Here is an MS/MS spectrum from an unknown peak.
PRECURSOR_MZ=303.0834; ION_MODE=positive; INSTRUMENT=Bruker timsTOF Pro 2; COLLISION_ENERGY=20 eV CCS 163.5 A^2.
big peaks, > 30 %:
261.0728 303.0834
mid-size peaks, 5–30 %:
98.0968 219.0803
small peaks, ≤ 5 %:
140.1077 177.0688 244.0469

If [M+H]+ is correct, the neutral compound is 303.0834 - 1.0073 = 302.0761 Da.
formula_candidates=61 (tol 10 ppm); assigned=C12H18N2O3S2; error=+0.8 ppm; rdbe=5
Consistent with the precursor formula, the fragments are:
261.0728 C10H17N2O2S2+, loss of ketene (C2H2O)
219.0803 C8H15N2O3S+, loss of C4H4S
98.0968 C6H12N+, loss of C6H7NO3S2
Annotation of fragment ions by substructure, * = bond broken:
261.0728 *N1CCC(CNS(=O)(=O)c2cccs2)CC1
219.0803 *S(=O)(=O)NCC1CCN(C(C)=O)CC1
98.0968 *CC1CCN(*)CC1
Structure: C(C)(=O)N1CCC(CNS(=O)(=O)c2cccs2)CC1 (C12H18N2O3S2).
